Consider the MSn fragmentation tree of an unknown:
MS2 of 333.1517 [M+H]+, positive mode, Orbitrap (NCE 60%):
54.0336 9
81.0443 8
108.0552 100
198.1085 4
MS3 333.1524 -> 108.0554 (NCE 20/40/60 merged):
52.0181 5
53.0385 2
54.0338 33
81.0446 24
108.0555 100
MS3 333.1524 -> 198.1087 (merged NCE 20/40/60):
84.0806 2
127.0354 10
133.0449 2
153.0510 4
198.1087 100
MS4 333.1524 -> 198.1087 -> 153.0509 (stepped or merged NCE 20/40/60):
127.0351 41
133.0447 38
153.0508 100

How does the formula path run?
C17H19F2N4O+ -(C12H13F2NO)-> C5H6N3+
C17H19F2N4O+ -(C6H5N3O)-> C11H14F2N+ -(C2H7N)-> C9H7F2+
MolecularFormula:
C17H18F2N4O
Candidate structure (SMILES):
O=C(C1NCc2[nH]ncc21)N1CCC(c2cccc(F)c2F)CC1
